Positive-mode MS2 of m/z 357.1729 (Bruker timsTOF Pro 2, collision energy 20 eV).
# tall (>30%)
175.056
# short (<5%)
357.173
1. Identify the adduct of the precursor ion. [M+H]+
2. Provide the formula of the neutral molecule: C19H21FN4O2
3. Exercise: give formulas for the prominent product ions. 175.056 C11H8FO+
4. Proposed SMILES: COC1CN(Cc2ccc(-c3ccccc3F)o2)CC1c1cn(C)nn1
